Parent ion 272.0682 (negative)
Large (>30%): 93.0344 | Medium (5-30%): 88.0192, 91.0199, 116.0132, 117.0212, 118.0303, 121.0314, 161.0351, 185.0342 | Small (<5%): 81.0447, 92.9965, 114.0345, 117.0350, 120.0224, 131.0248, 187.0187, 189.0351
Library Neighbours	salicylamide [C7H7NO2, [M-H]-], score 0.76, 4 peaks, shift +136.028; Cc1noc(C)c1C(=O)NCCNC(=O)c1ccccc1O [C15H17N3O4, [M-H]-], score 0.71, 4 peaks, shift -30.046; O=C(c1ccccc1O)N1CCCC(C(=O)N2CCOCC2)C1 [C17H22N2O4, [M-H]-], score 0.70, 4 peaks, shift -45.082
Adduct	[M-H]-
Neutral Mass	273.0750
Formula	C13H11N3O4
Rdbe	10
Smiles	Cc1cc(NC(=O)c2ccc3c(c2)OCO3)nc(=O)[nH]1
Instrument	Bruker timsTOF Pro 2
Collision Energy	60 eV
Ccs	162.8
